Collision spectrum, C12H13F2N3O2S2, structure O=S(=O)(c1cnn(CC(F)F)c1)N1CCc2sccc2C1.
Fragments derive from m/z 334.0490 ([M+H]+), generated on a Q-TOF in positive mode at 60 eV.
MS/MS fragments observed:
MODERATE (5-30%): 111.0262,65.0207,110.0188,138.0379,79.0551
INTENSE (30-100%): 92.0314,195.0046,132.0503
Ion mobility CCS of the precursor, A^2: 168.4
